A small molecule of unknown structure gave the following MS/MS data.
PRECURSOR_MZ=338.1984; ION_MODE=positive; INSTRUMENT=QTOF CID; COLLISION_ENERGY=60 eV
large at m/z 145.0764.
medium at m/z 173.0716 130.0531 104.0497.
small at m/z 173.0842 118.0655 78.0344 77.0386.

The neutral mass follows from [M+H]+ as 338.1984 - 1.0073 = 337.1911 Da.
My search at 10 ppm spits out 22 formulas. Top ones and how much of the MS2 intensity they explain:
C16H24FN5O2 -0.8 ppm, 100%
C17H28N3O2P -2.3 ppm, 100%
C19H23N5O +2.6 ppm, 100%
C16H27N5OS -7.4 ppm, 100%
Tie-break: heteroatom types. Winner C19H23N5O (+2.6 ppm, RDBE 11); runner-up C16H24FN5O2 needs more element kinds.
Product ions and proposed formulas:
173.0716 C10H9N2O+, loss of C9H15N3
145.0764 C9H9N2+, loss of C10H15N3O
130.0531 C8H6N2+, loss of C11H18N3O
104.0497 C7H6N+, loss of C12H18N4O
77.0386 C6H5+, loss of C13H19N5O; phenyl
Fragment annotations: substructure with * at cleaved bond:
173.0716 *C(=O)c1ccc2c(c1)nc(C)n2C
145.0764 *c1ccc2c(c1)nc(C)n2C
Taken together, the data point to Cc1cc(C2CCCN(C(=O)c3ccc4c(c3)nc(C)n4C)C2)n[nH]1 (C19H23N5O).
